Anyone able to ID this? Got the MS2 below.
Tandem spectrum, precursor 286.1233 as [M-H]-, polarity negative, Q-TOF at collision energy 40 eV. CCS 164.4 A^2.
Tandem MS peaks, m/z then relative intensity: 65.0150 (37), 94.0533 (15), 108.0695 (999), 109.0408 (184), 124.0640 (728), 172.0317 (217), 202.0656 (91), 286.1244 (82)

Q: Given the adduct [M-H]-, what is the neutral mass? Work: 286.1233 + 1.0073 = 287.1306 Da.
Taking C12H21N3O3S from the 29 candidates at 10 ppm (+0.7 ppm error, RDBE 4).
Assign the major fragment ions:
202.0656 C7H12N3O2S-, loss of C5H8O
172.0317 C6H8N2O2S-, loss of C6H12NO
108.0695 C6H8N2-, loss of C6H12NO3S
65.0150 C3HN2-, loss of C9H19NO3S
Portions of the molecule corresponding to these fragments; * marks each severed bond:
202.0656 *N(C)S(=O)(=O)c1c[nH]c(C(C)C)n1
172.0317 *S(=O)(=O)c1c[nH]c(C(C)C)n1
108.0695 *c1c[nH]c(C(C)C)n1
65.0150 *c1c[nH]c(*)n1
Final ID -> CC(C)c1nc(S(=O)(=O)N(C)CC(O)C2CC2)c[nH]1 | C12H21N3O3S
